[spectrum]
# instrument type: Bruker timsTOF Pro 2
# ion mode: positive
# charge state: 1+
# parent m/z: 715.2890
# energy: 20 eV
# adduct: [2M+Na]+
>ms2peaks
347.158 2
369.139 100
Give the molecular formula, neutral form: C19H20F2N2O2.
